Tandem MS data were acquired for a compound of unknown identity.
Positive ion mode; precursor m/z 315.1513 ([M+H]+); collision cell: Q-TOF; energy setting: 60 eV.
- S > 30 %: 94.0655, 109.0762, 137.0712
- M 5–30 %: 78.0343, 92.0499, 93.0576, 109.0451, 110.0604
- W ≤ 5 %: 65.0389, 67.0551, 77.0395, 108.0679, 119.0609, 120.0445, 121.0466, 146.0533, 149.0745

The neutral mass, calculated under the [M+H]+ assumption, is 315.1513 - 1.0073 = 314.1440 Da.
Taking C18H19FN2O2 from the 41 candidates at 10 ppm (+3.1 ppm error, RDBE 10).
Subformula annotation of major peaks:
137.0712 C7H9N2O+, loss of C11H11FO
119.0609 C7H7N2+, loss of C11H13FO2
110.0604 C6H8NO+, loss of C12H12FNO
109.0762 C6H9N2+, loss of C12H11FO2
109.0451 C7H6F+, loss of C11H14N2O2; fluorobenzyl
94.0655 C6H8N+, loss of C12H12FNO2
93.0576 C6H7N+, loss of C12H13FNO2
92.0499 C6H6N+, loss of C12H14FNO2
78.0343 C5H4N+, loss of C13H16FNO2
Identification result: N-[4-(3-fluorophenyl)oxan-4-yl]-2-methylpyridine-4-carboxamide (C18H19FN2O2) with SMILES C(=O)(NC1(c2cccc(F)c2)CCOCC1)c1ccnc(C)c1.
